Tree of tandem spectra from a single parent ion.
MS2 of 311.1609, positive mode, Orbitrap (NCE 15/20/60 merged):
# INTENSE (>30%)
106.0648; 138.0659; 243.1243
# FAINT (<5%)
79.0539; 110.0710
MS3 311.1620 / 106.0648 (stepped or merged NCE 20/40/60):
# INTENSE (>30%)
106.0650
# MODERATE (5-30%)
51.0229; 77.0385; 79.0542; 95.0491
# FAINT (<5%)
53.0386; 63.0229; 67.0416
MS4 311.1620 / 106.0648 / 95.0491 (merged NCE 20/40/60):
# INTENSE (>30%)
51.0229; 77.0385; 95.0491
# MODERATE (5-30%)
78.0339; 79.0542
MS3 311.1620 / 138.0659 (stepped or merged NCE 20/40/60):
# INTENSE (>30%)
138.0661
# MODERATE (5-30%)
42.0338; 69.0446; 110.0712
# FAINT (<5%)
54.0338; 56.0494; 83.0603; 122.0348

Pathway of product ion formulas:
C16H19N6O+, minus C9H11N5O gives C7H8N+
C16H19N6O+, minus C10H11N3 gives C6H8N3O+
{"adduct": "[M+H]+", "formula": "C16H18N6O", "smiles": "Cc1cc(NC(=O)Nc2ccc(Cn3ccnc3)cc2)nn1C"}
